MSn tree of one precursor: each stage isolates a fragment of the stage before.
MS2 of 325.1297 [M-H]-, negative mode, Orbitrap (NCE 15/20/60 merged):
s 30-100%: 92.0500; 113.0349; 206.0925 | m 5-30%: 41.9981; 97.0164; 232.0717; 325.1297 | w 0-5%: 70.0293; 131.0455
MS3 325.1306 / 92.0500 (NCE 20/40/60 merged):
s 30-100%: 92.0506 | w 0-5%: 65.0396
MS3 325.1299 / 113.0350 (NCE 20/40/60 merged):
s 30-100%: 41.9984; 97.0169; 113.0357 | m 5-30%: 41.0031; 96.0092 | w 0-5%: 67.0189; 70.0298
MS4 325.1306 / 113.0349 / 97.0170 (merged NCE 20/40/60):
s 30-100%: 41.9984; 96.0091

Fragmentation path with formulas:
C17H17N4O3-, minus C11H11N3O3 gives C6H6N-
C17H17N4O3-, minus C13H12N2O gives C4H5N2O2-, minus H2N gives C4H3NO2-
formula	C17H18N4O3
smiles	O=C(CCC(=O)Nc1ccccc1)NNC(=O)Nc1ccccc1
